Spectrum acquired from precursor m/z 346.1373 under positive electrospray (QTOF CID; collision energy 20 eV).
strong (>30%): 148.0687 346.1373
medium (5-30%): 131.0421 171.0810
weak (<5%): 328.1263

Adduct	[M+H]+
Formula	C18H17F2N3O2
Smiles	COc1ccc2cccc(CC(=O)NCc3nccn3C(F)F)c2c1
